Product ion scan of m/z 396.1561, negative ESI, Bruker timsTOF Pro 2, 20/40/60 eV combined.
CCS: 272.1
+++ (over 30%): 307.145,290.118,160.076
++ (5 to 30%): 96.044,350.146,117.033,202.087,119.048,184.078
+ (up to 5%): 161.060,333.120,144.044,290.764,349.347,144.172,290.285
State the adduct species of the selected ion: [M+HCOO]-. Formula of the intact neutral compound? C20H21N3O3. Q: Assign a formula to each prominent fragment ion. 307.145 C19H19N2O2-; 290.118 C19H16NO2-; 202.087 C12H12NO2-; 160.076 C10H10NO-; 117.033 C8H5O-. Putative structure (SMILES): O=C(CC(NC(N)=O)c1ccccc1)NC(C)c1cc2ccccc2o1.
